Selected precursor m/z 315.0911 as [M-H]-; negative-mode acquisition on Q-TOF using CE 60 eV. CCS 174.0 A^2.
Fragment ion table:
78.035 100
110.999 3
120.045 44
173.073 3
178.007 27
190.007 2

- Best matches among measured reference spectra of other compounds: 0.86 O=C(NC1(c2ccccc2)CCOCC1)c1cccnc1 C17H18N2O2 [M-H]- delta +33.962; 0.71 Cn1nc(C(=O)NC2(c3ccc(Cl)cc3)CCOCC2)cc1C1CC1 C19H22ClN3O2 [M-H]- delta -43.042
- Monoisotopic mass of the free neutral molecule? 316.0979
- Which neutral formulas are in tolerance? C12H20ClF3N2S (-1.3 ppm), C17H17ClN2O2 (+1.6 ppm), C12H17FN4O3S (-6.8 ppm), C13H21N2O3PS (-8.5 ppm), C10H16N6O4S (+9.5 ppm); 60 CHNOPSFCl formulas within 10 ppm
- Anyone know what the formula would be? C17H17ClN2O2
- Compute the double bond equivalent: 10
- Which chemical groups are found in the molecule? amide, benzene ring, pyridine, aryl chloride
- What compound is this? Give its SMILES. O=C(NC1(c2ccc(Cl)cc2)CCOCC1)c1cccnc1
